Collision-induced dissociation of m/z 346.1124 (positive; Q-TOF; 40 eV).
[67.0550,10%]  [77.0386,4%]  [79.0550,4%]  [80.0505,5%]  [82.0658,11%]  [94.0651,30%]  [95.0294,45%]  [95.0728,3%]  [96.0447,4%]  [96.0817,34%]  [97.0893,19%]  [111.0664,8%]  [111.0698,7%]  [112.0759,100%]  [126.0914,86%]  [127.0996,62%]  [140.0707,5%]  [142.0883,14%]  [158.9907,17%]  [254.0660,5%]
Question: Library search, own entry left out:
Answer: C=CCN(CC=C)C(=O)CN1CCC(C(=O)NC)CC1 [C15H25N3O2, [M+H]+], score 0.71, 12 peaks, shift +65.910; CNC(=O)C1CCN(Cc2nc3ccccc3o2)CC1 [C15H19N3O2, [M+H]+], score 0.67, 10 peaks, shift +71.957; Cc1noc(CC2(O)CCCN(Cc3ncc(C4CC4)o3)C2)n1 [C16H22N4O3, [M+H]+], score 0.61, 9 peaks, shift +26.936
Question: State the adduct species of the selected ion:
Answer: [M+H]+
Question: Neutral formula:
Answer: C15H20FNO5S
Question: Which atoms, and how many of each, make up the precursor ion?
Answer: C15H21FNO5S+
Question: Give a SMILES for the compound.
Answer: COCC1(C(=O)OC)CCCCN1S(=O)(=O)c1cccc(F)c1
